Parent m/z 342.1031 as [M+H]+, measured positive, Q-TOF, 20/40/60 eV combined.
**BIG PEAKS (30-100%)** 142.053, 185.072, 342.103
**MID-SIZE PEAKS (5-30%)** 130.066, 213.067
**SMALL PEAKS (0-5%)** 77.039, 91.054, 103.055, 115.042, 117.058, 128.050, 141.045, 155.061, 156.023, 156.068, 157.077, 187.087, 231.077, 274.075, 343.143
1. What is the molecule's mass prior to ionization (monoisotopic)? 341.0946
2. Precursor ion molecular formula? C16H16N5O2S+
3. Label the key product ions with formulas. 213.067 C12H9N2O2+, 185.072 C11H9N2O+, 155.061 C10H7N2+, 142.053 C9H6N2+
4. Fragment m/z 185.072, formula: C11H9N2O+
5. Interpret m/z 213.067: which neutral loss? C4H7N3S
6. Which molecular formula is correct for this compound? C16H15N5O2S
7. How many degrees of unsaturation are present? 12
8. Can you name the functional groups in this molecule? amide; benzene ring
9. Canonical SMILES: CCc1nnc(NC(=O)c2nn(-c3cccc(C)c3)ccc2=O)s1
